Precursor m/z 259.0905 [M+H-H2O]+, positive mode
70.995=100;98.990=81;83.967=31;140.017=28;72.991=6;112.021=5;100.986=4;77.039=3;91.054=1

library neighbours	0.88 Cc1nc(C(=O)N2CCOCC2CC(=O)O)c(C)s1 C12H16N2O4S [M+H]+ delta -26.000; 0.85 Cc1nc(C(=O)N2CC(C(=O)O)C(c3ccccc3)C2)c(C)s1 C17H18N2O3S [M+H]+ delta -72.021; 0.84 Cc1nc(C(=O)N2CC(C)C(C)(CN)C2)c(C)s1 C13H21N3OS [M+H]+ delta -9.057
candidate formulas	C22H12 (-0.4 ppm), C6H18ClFN6OS (+0.9 ppm), C14H16N2O2S (+2.0 ppm), C6H15ClF2N6O2 (+9.0 ppm); 35 CHNOPSFCl formulas within 10 ppm
formula	C14H16N2O2S
precursor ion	C14H15N2OS+
diagnostic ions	77.039 = phenyl
smiles	CC(Oc1cccc(C#N)c1)C(=O)N1CCSCC1
instrument	Bruker timsTOF Pro 2
collision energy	60 eV
ccs	153.0
